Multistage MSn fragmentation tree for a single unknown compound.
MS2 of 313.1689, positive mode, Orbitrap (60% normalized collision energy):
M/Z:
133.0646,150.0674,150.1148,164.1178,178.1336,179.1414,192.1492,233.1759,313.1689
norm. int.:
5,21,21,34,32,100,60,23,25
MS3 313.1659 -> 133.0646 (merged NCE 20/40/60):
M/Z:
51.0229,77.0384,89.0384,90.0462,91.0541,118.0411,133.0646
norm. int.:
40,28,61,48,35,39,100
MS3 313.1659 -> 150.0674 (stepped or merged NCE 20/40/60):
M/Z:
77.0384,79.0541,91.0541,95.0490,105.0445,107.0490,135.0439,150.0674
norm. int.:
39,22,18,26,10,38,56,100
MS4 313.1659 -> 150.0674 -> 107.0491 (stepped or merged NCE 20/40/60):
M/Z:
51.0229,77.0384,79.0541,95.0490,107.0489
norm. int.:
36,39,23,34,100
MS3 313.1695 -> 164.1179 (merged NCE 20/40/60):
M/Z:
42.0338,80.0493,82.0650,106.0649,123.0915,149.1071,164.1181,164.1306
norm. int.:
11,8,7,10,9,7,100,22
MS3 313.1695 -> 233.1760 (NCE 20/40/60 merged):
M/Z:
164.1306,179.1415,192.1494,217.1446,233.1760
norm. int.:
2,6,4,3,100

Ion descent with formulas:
C14H25N4O2S+ -(C5H11NO2S)-> C9H14N3+
C14H25N4O2S+ -(CH4O2S)-> C13H21N4+
Anyone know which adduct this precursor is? [M+H]+
Deduce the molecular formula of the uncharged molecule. C14H24N4O2S
Structure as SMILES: Cc1nc(N2CCN(S(C)(=O)=O)CC2)cc(C(C)(C)C)n1
